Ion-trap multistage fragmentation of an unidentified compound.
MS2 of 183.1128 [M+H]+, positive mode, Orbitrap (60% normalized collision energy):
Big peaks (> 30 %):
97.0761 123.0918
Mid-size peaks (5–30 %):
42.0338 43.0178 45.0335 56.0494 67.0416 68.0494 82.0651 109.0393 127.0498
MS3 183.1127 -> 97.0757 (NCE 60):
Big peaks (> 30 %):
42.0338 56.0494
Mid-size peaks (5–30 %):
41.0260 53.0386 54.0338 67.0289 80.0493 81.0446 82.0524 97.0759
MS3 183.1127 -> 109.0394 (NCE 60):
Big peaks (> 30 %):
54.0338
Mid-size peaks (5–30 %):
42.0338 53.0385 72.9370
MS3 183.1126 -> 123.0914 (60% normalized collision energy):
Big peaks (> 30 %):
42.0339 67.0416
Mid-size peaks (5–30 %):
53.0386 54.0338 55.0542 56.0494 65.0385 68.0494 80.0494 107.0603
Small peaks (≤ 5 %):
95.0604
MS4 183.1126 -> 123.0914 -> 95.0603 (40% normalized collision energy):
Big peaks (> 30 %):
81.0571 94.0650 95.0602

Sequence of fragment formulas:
C9H15N2O2+ -(C4H6O2)-> C5H9N2+
C9H15N2O2+ -(C2H4O2)-> C7H11N2+ -(C2H4)-> C5H7N2+
Top-ranked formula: C9H14N2O2. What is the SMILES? Cc1n[nH]c(C)c1C(C)CC(=O)O.
